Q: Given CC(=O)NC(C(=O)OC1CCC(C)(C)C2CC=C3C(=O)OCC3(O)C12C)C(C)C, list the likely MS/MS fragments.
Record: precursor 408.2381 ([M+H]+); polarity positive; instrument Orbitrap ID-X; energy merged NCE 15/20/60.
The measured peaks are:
large: 72.0805 [C4H10N+], 131.0854 [C10H11+], 133.0283 [C8H5O2+], 160.0969 [C7H14NO3+], 231.1383 [C15H19O2+] | medium: 91.0539 [C7H7+], 114.0913 [C6H12NO+], 117.0697 [C9H9+], 142.0863 [C7H12NO2+], 145.1011 [C11H13+], 249.1488 [C15H21O3+], 390.2278 [C22H32NO5+]
